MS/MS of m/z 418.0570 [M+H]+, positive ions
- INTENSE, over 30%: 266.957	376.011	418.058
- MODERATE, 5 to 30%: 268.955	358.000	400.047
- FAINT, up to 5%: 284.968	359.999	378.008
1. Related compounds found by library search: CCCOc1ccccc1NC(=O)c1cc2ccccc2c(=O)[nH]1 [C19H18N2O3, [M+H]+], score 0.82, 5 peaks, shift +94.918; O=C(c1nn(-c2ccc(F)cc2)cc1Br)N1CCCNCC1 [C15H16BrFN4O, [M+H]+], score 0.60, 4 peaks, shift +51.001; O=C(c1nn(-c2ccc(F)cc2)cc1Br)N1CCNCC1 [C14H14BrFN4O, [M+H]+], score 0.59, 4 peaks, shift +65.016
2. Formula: C19H17BrFN3O2
3. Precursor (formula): C19H18BrFN3O2+
4. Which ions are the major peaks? 400.047 C19H16BrFN3O+, 376.011 C16H12BrFN3O2+, 358.000 C16H10BrFN3O+, 266.957 C10H5BrFN2O+
5. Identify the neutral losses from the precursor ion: H2O (water) to 400.047, C3H6 (propene) to 376.011
6. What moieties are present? amide, benzene ring, pyrazole, aryl fluoride, aryl bromide
7. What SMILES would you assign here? CCCOc1ccccc1NC(=O)c1nn(-c2ccccc2F)cc1Br
8. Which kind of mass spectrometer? Bruker timsTOF Pro 2
9. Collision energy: 20 eV
10. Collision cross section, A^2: 202.8
